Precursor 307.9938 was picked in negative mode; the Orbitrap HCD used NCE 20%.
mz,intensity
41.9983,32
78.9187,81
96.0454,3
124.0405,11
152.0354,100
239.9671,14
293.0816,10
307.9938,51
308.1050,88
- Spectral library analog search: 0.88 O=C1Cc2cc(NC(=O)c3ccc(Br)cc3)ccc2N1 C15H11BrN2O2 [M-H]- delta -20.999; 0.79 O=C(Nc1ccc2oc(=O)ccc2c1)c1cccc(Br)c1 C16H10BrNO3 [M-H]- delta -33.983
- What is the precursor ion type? [M-H]-
- Best-fit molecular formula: C13H12BrNO3
- Which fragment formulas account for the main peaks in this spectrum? 152.0354 C7H6NO3-, 78.9187 Br-, 41.9983 CNO-
- Putative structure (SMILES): O=C(NCC(O)c1ccoc1)c1ccccc1Br
